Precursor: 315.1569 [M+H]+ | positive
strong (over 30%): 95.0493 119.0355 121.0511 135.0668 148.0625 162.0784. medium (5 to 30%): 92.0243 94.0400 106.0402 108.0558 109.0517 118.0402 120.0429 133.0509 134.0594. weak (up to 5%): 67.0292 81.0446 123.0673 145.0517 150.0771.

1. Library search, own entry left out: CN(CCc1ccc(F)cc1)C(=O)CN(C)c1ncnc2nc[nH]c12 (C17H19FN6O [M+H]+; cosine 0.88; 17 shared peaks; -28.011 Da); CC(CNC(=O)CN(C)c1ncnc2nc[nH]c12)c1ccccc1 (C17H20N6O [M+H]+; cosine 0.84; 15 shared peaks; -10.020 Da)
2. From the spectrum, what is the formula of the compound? C15H18N6O2
3. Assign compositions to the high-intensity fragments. 162.0784 C7H8N5+; 148.0625 C6H6N5+; 95.0493 C6H7O+
4. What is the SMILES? c1(C)occc1CN(C)C(=O)CN(C)c1ncnc2nc[nH]c12
5. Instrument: Bruker timsTOF Pro 2
6. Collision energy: 60 eV
7. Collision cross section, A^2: 172.2
